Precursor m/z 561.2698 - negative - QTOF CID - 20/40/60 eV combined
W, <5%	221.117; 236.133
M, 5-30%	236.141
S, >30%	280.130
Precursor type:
[2M-H]-
Formula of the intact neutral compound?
C13H19N3O4
In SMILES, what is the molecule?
COCc1nc(OC)cc(N2CCC(C(=O)O)CC2)n1
